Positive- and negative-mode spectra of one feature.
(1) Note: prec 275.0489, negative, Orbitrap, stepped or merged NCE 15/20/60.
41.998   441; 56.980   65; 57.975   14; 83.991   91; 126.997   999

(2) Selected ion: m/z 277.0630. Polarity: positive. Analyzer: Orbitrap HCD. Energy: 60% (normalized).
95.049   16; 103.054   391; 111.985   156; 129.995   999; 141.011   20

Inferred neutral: 276.0562 from 275.0489 as [M-H]-; 276.0557 from 277.0630 as [M+H]+
- Formula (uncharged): C13H12N2O3S
- Major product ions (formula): from the [M-H]- precursor, 126.997 C4H3N2OS-, 83.991 C3H2NS-, 41.998 CNO-
- Structure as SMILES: O=C(NCC(C(=O)O)c1ccccc1)c1cscn1
